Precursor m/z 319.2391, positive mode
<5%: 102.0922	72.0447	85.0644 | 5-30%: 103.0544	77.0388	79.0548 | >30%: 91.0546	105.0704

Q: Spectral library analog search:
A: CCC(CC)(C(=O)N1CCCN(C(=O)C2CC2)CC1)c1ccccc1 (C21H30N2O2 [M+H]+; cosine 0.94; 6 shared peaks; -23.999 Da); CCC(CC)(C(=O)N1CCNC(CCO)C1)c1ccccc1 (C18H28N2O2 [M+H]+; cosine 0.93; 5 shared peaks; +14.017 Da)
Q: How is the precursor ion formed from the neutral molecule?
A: [M+H]+
Q: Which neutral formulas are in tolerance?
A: C16H31FN2O3 (-0.1 ppm), C18H35ClO2 (-2.3 ppm), C19H30N2O2 (+3.4 ppm), C24H30 (-9.2 ppm); 10 CHNOPSFCl formulas within 10 ppm
Q: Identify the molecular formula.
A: C19H30N2O2
Q: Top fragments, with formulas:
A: 105.0704 C8H9+, 103.0544 C8H7+, 102.0922 C5H12NO+, 79.0548 C6H7+, 77.0388 C6H5+
Q: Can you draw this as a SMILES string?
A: C(C)(NC(=O)CCNC(=O)C(C)(C)C)C(C)(C)c1ccccc1
Q: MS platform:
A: Bruker timsTOF Pro 2
Q: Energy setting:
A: 60 eV
Q: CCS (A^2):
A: 184.5
